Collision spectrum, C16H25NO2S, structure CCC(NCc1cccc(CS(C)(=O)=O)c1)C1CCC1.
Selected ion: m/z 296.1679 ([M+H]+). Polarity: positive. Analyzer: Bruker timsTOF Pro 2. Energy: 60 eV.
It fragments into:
large	78.047 [C6H6+], 103.055 [C8H7+], 104.063 [C8H8+]
medium	77.040 [C6H5+], 91.055 [C7H7+], 119.050
CCS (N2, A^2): 169.2
